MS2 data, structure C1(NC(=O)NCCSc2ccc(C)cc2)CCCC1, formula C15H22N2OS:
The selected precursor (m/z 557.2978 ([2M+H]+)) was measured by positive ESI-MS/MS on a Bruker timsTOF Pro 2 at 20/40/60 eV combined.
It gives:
123.027 [328] <C7H7S+>
151.059 [999] <C9H11S+>
155.119 [45] <C8H15N2O+>
168.085 [213] <C9H14NS+>
279.153 [516] <C15H23N2OS+>
Collision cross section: 246.2
